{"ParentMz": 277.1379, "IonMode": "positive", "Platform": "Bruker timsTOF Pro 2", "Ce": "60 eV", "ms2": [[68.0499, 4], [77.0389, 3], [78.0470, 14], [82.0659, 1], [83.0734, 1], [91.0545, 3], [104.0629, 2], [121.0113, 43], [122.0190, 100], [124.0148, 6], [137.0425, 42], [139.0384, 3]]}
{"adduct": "[M+H-H2O]+", "formula": "C15H22N2O2S", "groups": "alcohol, urea, thioether, benzene ring", "smiles": "C(NC(=O)N(C)CC(O)C1CC1)c1ccc(SC)cc1"}
